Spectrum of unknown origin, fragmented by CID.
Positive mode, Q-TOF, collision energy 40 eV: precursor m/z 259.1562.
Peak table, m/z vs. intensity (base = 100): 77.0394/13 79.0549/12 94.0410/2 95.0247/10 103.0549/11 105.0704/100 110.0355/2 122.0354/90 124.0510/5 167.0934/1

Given [M+H]+, one obtains M = 259.1562 - 1.0073 = 258.1489 Da.
Accurate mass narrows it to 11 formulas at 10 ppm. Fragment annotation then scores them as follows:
C11H19FN4O2 -1.1 ppm, 59%
C14H18N4O +3.3 ppm, 100%
C7H15FN10 +9.3 ppm, 56%
C11H22N4OS -9.7 ppm, 59%
Assigned: C14H18N4O; ppm error +3.3; rings + double bonds 8.
Identify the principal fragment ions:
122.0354 C5H4N3O+, loss of C9H15N
105.0704 C8H9+, loss of C6H10N4O
103.0549 C8H7+, loss of C6H12N4O
79.0549 C6H7+, loss of C8H12N4O
77.0394 C6H5+, loss of C8H14N4O; phenyl
Substructures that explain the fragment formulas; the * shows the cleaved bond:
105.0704 *Cc1ccccc1C
103.0549 *Cc1ccccc1C
79.0549 *c1ccccc1*
77.0394 *c1ccccc1*
The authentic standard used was N,N-dimethyl-5-{[(2-methylphenyl)methyl]amino}-1H-pyrazole-4-carboxamide, C14H18N4O, SMILES c1ccc(CNc2[nH]ncc2C(=O)N(C)C)c(C)c1.
